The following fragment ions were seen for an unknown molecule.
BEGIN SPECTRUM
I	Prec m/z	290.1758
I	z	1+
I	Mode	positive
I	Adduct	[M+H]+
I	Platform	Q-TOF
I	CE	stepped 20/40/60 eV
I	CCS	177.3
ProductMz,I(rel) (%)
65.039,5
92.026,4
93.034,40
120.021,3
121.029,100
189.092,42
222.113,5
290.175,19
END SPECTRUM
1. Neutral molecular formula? C17H23NO3
2. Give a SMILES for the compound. CC(C)=CCOc1cccc(C(=O)NCC2CCOC2)c1
